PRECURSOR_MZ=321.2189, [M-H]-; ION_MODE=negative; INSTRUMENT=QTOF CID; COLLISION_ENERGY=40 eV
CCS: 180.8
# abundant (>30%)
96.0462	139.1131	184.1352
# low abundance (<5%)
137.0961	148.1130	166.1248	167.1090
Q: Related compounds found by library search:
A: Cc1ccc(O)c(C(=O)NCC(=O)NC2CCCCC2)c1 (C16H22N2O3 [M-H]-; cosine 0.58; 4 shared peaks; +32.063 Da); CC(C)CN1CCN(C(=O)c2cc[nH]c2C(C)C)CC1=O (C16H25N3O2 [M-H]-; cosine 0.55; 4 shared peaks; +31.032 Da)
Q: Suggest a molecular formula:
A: C18H30N2O3
Q: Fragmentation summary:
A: 184.1352 C10H18NO2-, 167.1090 C10H15O2-, 139.1131 C9H15O-, 96.0462 C5H6NO-
Q: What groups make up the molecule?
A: amide, alcohol, long alkyl chain
Q: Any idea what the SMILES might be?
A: C(C)(C)(NC(=O)C(O)C1CCCCCCC1)c1c(C)noc1C
